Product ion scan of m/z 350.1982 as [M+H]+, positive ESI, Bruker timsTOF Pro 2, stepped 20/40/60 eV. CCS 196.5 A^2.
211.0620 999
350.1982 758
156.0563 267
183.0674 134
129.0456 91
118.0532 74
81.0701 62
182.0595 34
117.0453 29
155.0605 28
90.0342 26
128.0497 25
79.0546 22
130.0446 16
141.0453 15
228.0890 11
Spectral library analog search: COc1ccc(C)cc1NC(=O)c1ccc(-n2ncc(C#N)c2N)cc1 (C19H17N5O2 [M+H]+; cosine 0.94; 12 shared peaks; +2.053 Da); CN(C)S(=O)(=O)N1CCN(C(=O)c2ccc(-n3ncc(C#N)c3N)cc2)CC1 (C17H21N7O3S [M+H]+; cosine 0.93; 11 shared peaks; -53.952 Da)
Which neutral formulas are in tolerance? C20H23N5O (+1.9 ppm), C17H29F2NO2S (+6.3 ppm), C11H26F3N5O4 (-7.9 ppm), C18H33Cl2NO (-8.6 ppm); 29 CHNOPSFCl formulas within 10 ppm
Top-ranked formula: C20H23N5O
IHD? 12
Suggested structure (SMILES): N#Cc1cnn(-c2ccc(C(=O)N3CCCC3C3CCCC3)cc2)c1N
